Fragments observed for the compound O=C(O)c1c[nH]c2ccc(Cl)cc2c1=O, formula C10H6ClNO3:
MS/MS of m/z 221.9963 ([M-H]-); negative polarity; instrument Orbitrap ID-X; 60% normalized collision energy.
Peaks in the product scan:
Intense, above 30% of base peak: 142.029 [C9H4NO-] 178.006 [C9H5ClNO-] 114.035 [C8H4N-].
